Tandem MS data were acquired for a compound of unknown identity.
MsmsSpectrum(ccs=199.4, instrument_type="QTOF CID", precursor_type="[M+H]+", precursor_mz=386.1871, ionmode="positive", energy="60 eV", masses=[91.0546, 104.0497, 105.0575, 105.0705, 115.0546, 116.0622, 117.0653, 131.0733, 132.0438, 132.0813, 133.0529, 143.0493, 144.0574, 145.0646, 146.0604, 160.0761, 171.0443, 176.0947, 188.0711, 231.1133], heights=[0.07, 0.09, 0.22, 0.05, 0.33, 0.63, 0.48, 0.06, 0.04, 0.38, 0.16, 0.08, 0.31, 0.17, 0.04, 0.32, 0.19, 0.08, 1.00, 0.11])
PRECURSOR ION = C24H24N3O2+
FORMULA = C24H23N3O2
RDBE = 15
NAME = 7-{1-phenyl-1H,2H,3H,4H-pyrrolo[1,2-a]pyrazine-2-carbonyl}-2,3,4,5-tetrahydro-1H-1-benzazepin-2-one
SMILES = O=C1CCCc2cc(C(=O)N3CCn4cccc4C3c3ccccc3)ccc2N1
